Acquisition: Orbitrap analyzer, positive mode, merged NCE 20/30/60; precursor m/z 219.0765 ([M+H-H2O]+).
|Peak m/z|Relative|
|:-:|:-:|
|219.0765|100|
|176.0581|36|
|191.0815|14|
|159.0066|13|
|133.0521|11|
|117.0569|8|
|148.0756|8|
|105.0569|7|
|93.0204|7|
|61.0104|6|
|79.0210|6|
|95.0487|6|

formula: C11H12N2O4
fragments: 191.0815 C10H11N2O2+, 176.0581 C9H8N2O2+, 148.0756 C9H10NO+, 133.0521 C8H7NO+, 117.0569 C8H7N+
groups: carboxylic acid; methoxy; urea; benzene ring
smiles: COc1ccc(C(=O)O)cc1N1CCNC1=O
